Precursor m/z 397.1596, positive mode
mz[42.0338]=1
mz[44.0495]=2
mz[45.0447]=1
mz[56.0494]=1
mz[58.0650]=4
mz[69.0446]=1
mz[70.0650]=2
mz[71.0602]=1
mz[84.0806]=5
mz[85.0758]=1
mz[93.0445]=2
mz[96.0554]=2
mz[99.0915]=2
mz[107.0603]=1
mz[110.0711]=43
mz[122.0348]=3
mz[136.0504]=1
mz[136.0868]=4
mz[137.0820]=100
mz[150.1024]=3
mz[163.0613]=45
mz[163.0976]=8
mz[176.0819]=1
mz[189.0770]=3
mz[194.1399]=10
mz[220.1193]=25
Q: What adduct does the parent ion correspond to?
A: [M+H]+
Q: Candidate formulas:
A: C9H21ClF4N10O (-0.3 ppm), C17H19F3N6O2 (+0.4 ppm), C15H24F3N4O3P (-3.8 ppm); 66 CHNOPSFCl formulas within 5 ppm
Q: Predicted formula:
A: C17H19F3N6O2
Q: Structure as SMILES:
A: CN1CCN(c2cc(NC(=O)Nc3ccc(OC(F)(F)F)cc3)ncn2)CC1
Q: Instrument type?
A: Orbitrap ID-X
Q: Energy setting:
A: NCE 60
